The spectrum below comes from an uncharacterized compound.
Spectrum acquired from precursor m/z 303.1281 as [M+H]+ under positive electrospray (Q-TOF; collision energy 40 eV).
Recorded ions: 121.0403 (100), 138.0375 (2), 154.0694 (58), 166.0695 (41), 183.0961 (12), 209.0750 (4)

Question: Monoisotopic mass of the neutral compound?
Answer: 302.1201
Question: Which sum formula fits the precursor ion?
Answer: C15H19N4OS+
Question: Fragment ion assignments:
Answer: 209.0750 C10H13N2OS+, 183.0961 C9H15N2S+, 166.0695 C9H12NS+, 154.0694 C8H12NS+, 121.0403 C6H5N2O+
Question: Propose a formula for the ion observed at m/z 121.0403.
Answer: C6H5N2O+
Question: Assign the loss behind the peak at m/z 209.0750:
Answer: C5H6N2
Question: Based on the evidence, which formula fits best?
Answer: C15H18N4OS
Question: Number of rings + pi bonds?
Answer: 9
Question: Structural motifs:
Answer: urea; pyridine; thiazole
Question: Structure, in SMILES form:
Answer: O=C(NCCc1nc2c(s1)CCCC2)Nc1cccnc1
